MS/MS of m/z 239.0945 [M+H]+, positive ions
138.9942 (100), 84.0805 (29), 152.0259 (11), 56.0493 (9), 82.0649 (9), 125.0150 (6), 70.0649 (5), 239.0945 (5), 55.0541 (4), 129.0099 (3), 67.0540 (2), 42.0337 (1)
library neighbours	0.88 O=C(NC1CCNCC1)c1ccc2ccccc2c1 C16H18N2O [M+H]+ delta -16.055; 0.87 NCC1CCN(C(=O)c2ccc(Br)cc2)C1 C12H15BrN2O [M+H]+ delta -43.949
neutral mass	238.0873
candidate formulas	C12H15ClN2O (-0.3 ppm), C11H15N2O2P (+0.5 ppm), C9H18O5S (-1.1 ppm), C10H11FN4O2 (+2.6 ppm), C8H16FN2O3P (-4.3 ppm); 7 CHNOPSFCl formulas within 5 ppm
formula	C12H15ClN2O
fragments	152.0259 C8H7ClN+, 138.9942 C7H4ClO+, 125.0150 C7H6Cl+, 84.0805 C5H10N+, 82.0649 C5H8N+, 70.0649 C4H8N+, 56.0493 C3H6N+, 55.0541 C4H7+
smiles	O=C(NCC1CCNC1)c1cccc(Cl)c1
instrument	Orbitrap ID-X
collision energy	NCE 45
